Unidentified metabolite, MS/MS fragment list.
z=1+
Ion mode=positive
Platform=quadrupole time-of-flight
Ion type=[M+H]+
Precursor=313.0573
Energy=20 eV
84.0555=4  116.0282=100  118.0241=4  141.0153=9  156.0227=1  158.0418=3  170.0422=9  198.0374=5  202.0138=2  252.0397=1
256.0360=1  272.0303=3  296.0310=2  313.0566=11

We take [M+H]+, so the intact neutral weighs 313.0573 - 1.0073 = 312.0500 Da.
Got 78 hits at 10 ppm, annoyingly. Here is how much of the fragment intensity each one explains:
C11H9FN4O6 -1.9 ppm, 100%
C12H10F2N4O2S +2.5 ppm, 100%
C9H9ClN8O3 +4.5 ppm, 100%
Explained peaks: C12H10F2N4O2S ties C11H9FN4O6. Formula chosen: C12H10F2N4O2S (+2.5 ppm, RDBE 9).
Taking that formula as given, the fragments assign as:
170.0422 C8H6F2NO+, loss of C4H5N3OS
141.0153 C7H3F2O+, loss of C5H8N4OS
116.0282 C3H6N3S+, loss of C9H5F2NO2
Bond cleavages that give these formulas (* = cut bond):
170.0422 *CNC(=O)c1cc(F)cc(F)c1
141.0153 *C(=O)c1cc(F)cc(F)c1
116.0282 *Nc1nc(C)ns1
Everything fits 2-[(3,5-difluorophenyl)formamido]-N-(3-methyl-1,2,4-thiadiazol-5-yl)acetamide, C12H10F2N4O2S, SMILES Cc1nsc(NC(=O)CNC(=O)c2cc(F)cc(F)c2)n1.
